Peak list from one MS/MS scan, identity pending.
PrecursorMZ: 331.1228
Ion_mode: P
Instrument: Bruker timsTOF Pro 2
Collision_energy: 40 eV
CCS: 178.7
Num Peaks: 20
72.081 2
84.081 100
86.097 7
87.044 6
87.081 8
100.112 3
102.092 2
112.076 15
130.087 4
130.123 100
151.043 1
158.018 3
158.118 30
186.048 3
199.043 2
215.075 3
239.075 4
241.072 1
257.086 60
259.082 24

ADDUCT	[M+H]+
NEUTRAL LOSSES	C3H6O2 (C3H6O2 (methyl acetate or propionic acid)) to 257.086
FORMULA	C15H20ClFN2O3
SMILES	CCOC(=O)C(C)(C)N(C)CC(=O)Nc1ccc(F)cc1Cl
